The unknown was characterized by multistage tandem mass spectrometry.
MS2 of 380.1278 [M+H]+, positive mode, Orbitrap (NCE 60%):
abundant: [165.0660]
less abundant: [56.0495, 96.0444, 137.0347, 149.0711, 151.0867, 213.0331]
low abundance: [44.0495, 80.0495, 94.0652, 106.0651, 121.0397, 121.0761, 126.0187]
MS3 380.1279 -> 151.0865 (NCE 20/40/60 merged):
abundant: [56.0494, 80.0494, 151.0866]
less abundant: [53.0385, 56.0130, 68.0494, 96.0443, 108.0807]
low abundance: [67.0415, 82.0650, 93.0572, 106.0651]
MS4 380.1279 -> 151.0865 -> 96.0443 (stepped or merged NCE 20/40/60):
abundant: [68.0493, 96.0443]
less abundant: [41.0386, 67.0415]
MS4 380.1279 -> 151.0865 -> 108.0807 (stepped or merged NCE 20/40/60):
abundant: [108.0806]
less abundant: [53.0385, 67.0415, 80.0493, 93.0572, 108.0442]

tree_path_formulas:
C17H22N3O5S+ -(C9H11NO4S)-> C8H11N2O+ -(C3H5N)-> C5H6NO+
C17H22N3O5S+ -(C9H11NO4S)-> C8H11N2O+ -(CHNO)-> C7H10N+
Which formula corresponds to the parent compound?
C17H21N3O5S
Assigned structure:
COc1ccccc1OCCNS(=O)(=O)c1cc2n(c1)CCCNC2=O
